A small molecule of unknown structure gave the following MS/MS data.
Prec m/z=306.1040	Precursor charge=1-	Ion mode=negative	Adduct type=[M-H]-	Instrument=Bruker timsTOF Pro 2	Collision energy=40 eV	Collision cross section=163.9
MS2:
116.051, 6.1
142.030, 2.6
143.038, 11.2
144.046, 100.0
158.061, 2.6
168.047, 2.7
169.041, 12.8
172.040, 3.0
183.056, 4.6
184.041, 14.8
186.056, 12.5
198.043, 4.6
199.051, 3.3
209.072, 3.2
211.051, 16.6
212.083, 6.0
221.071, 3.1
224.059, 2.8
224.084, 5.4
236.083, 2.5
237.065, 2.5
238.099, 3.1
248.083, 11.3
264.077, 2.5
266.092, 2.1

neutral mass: 307.1132
precursor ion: C15H14F2N3O2-
formula: C15H15F2N3O2
rdbe: 9
smiles: n1c(O)ccc2cccc(C(=O)N3CCNCC3C(F)F)c12
